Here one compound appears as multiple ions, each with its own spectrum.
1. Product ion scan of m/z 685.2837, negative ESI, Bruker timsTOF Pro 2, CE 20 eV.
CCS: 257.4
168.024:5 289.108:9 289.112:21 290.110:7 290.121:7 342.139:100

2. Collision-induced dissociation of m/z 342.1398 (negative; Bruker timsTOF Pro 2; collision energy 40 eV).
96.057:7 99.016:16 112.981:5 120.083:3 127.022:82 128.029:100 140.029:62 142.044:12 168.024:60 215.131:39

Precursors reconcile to 343.1455 from 685.2837 as [2M-H]-; 343.1471 from 342.1398 as [M-H]-.
{"formula": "C17H21N5OS", "fragments": "from the [M-H]- precursor, 168.024 C6H6N3OS-; 142.044 C5H8N3S-; 140.029 C5H6N3S-; 128.029 C4H6N3S-; 96.057 C4H6N3-", "smiles": "CCc1nnc(SCC(=O)N(CCC#N)c2ccc(C)c(C)c2)[nH]1", "name": "N-(2-cyanoethyl)-N-(3,4-dimethylphenyl)-2-[(5-ethyl-4H-1,2,4-triazol-3-yl)sulfanyl]acetamide"}
